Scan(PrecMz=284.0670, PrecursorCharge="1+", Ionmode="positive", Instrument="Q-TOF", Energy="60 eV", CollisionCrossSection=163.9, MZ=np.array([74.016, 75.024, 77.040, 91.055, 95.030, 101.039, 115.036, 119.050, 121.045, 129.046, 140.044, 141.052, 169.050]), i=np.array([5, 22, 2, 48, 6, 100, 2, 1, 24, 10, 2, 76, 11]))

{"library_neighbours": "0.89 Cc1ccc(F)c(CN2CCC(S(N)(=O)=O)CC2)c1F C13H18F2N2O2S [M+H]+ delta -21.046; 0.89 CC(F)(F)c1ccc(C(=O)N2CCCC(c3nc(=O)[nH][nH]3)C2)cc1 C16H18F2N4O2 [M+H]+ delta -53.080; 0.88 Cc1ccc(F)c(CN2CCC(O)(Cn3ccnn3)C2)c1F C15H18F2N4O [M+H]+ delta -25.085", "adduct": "[M+H]+", "neutral_mass": "283.0591", "formula": "C12H11F2N3OS", "rdbe": "8", "groups": "amide; benzene ring", "smiles": "Cc1nsc(NC(=O)c2ccc(C(C)(F)F)cc2)n1"}
